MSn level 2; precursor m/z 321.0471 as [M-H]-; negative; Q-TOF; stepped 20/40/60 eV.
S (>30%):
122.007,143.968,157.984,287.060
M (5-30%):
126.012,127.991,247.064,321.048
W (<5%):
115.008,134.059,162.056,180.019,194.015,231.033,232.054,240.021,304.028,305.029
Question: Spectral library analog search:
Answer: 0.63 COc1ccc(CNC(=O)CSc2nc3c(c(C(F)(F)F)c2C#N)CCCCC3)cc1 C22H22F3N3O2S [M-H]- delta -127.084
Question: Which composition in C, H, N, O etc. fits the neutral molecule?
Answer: C15H15ClN2O2S
Question: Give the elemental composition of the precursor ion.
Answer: C15H14ClN2O2S-
Question: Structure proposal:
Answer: COc1cccc(CNC(=O)CSc2ccc(Cl)cn2)c1
